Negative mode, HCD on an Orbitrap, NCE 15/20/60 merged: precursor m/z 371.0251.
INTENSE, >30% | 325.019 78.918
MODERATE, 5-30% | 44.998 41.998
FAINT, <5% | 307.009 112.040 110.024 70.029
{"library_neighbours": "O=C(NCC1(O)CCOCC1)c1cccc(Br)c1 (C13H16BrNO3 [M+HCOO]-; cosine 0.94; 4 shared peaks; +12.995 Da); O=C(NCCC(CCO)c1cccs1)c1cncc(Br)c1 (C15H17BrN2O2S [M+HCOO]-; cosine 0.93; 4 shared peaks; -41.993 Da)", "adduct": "[M+HCOO]-", "neutral_mass": "326.0266", "formula": "C13H15BrN2O3", "groups": "amide, methoxy, benzene ring, aryl bromide", "smiles": "COc1cc(Br)cc(CNC(=O)C2CC2C(N)=O)c1", "name": "rac-(1R,2S)-N1-[(3-bromo-5-methoxyphenyl)methyl]cyclopropane-1,2-dicarboxamide"}
